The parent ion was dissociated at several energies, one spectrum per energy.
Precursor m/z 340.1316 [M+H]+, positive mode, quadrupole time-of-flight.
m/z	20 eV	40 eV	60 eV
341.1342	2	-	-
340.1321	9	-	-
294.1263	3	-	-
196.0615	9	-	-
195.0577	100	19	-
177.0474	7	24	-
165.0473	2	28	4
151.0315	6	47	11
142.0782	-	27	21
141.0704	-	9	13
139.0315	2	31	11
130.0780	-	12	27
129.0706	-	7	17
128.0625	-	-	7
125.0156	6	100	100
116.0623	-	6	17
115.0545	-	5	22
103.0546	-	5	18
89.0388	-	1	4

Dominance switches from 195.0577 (C11H12ClO+) to 125.0156 (C7H6Cl+) across the collision energy range.
fragments	195.0577 C11H12ClO+; 177.0474 C11H10Cl+; 165.0473 C10H10Cl+; 151.0315 C9H8Cl+; 142.0782 C11H10+; 141.0704 C11H9+; 139.0315 C8H8Cl+; 130.0780 C10H10+
formula	C17H22ClNO4
smiles	CCCC(NC(=O)C1(c2ccccc2Cl)CCOCC1)C(=O)O
